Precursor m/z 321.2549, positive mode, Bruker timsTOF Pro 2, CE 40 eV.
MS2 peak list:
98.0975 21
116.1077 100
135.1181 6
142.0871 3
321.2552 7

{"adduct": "[M+H]+", "formula": "C19H32N2O2", "rdbe": "5", "groups": "alcohol; urea; piperidine", "name": "N-[2-(adamantan-1-yl)ethyl]-3-(hydroxymethyl)piperidine-1-carboxamide", "smiles": "O=C(NCCC12CC3CC(CC(C3)C1)C2)N1CCCC(CO)C1"}
